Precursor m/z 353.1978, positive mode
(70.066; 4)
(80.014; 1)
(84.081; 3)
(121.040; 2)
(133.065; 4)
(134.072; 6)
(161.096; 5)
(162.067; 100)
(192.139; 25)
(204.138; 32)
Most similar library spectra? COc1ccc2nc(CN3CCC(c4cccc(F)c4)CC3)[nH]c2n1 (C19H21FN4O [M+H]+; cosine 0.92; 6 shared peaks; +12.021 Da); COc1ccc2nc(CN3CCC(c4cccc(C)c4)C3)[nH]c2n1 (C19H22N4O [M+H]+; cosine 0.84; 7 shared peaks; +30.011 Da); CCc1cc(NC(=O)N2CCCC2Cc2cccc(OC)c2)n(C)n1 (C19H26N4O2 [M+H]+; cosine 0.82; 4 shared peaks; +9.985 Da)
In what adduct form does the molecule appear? [M+H]+
Formulas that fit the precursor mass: C20H24N4O2 (+1.7 ppm), C10H25FN10OS (-3.5 ppm), C16H32O6S (-4.1 ppm); 42 CHNOPSFCl formulas within 10 ppm
Neutral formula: C20H24N4O2
Characteristic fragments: 84.081 = tetrahydropyridinium (piperidine type)
Structural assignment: n1c(CN2CCC(c3cccc(OC)c3)CC2)[nH]c2nc(OC)ccc12
MS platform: Bruker timsTOF Pro 2
Which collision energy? 40 eV
CCS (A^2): 196.7
